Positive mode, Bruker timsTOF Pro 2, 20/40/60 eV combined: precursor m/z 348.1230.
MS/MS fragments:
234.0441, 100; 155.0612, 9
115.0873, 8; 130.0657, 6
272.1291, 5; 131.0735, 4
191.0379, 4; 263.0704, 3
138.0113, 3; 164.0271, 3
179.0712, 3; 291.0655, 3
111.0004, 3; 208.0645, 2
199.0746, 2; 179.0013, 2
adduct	[M+H]+
formula	C16H18ClN5O2
name	2-({[1-(2-chlorophenyl)-4-methyl-1H-pyrazol-3-yl]carbamoyl}amino)-N-(prop-2-en-1-yl)acetamide
smiles	C=CCNC(=O)CNC(=O)Nc1nn(-c2ccccc2Cl)cc1C
